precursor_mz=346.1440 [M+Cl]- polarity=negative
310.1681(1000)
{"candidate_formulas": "C17H21N5O (0.0 ppm), C9H23ClFN9 (-1.0 ppm), C17H29NS2 (+1.5 ppm), C14H30FNOS2 (-2.2 ppm); 10 CHNOPSFCl formulas within 5 ppm", "formula": "C17H21N5O", "fragments": "310.1681 C17H20N5O-", "smiles": "OC1CC(Cn2cccn2)CC1NCc1cccc2cn[nH]c12", "instrument": "Orbitrap ID-X", "collision_energy": "stepped or merged NCE 15/20/60"}
